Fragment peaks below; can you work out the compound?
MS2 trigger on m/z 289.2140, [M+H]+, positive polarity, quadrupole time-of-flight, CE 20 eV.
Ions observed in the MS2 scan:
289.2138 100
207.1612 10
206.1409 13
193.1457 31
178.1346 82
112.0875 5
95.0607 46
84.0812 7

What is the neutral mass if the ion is [M+H]+? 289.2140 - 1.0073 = 288.2067 Da.
Within 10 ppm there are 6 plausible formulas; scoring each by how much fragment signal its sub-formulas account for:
C15H24N6 +1.7 ppm, 100%
C12H25FN6O -2.3 ppm, 30%
C14H29ClN4 -4.7 ppm, 6%
Best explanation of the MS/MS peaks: C15H24N6 (+1.7 ppm, RDBE 7).
Assigned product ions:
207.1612 C11H19N4+, loss of C4H6N2
193.1457 C10H17N4+, loss of C5H8N2
178.1346 C10H16N3+, loss of C5H9N3
112.0875 C5H10N3+, loss of C10H15N3
95.0607 C5H7N2+, loss of C10H18N4
84.0812 C5H10N+, loss of C10H15N5; tetrahydropyridinium (piperidine type)
The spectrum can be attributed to 1-[(1-methyl-1H-pyrazol-5-yl)methyl]-2-[5-(propan-2-yl)-1H-1,2,4-triazol-3-yl]piperidine, C15H24N6, CC(C)c1nc(C2CCCCN2Cc2ccnn2C)n[nH]1.
